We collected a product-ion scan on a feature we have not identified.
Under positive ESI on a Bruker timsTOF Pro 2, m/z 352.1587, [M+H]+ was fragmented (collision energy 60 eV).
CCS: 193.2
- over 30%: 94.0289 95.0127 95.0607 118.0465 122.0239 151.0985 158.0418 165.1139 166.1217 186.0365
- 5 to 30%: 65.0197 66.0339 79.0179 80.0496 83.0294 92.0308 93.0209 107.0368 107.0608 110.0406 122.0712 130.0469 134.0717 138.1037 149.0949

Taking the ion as [M+H]+, the neutral mass is 352.1587 - 1.0073 = 351.1514 Da.
Accurate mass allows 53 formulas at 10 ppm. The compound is C16H19F2N5O2 (+2.1 ppm, 9 rings plus double bonds).
With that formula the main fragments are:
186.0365 C8H6F2NO2+, loss of C8H14N4
165.1139 C8H13N4+, loss of C8H7F2NO2
158.0418 C7H6F2NO+, loss of C9H14N4O
122.0239 C6H4NO2+, loss of C10H16F2N4
95.0607 C5H7N2+, loss of C11H13F2N3O2
94.0289 C5H4NO+, loss of C11H16F2N4O
66.0339 C4H4N+, loss of C12H16F2N4O2
Result: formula C16H19F2N5O2, SMILES Cc1cc(CNC(=O)c2ccc(OCC(F)F)nc2)nc(N(C)C)n1
